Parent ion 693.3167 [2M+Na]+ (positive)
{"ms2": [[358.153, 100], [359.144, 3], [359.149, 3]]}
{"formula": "C20H21N3O2", "rdbe": "12", "instrument": "Bruker timsTOF Pro 2", "collision_energy": "40 eV", "ccs": "254.9"}
